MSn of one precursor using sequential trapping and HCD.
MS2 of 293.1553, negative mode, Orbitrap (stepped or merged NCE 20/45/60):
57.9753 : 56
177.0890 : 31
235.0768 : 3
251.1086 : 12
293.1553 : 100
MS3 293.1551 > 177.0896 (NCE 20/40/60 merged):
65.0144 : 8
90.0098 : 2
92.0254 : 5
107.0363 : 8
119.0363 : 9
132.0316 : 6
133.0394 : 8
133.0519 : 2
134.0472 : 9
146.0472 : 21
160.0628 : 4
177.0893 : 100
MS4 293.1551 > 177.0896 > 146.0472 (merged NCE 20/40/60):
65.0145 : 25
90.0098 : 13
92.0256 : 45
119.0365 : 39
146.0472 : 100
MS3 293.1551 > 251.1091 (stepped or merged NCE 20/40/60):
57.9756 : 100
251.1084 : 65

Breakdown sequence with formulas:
C13H21N6S- -(C6H12S)-> C7H9N6- -(CH5N)-> C6H4N5-
C13H21N6S- -(C3H6)-> C10H15N6S-
- Note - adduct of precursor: [M-H]-
- What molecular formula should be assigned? C13H22N6S
- Deduced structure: CCCNc1nc(SCCC)nc2c1cnn2CCN
